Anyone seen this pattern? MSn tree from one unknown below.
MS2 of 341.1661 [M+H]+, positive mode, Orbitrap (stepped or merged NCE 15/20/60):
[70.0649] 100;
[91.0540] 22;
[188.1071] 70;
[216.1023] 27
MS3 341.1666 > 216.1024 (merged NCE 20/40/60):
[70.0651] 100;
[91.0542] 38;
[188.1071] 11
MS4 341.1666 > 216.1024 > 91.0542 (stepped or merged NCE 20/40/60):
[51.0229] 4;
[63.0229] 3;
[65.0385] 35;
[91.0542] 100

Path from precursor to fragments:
C20H22FN2O2+ -(C7H8FN)-> C13H14NO2+ -(C6H7NO2)-> C7H7+
Anyone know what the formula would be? C20H21FN2O2
Q: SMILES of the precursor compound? N1(C(=O)Cc2ccccc2)CCCC1C(=O)Nc1cc(F)ccc1C
